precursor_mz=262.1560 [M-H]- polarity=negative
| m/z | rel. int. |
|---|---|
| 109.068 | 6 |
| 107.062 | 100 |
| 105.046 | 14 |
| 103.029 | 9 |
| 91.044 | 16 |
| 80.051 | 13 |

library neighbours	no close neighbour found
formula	C14H21N3O2
fragments	107.062 C6H7N2-, 105.046 C6H5N2-, 91.044 C6H5N-
rdbe	6
smiles	n1ccc(C(=O)NC2CCCCC2CO)cc1CN
instrument	Bruker timsTOF Pro 2
collision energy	60 eV
ccs	167.3
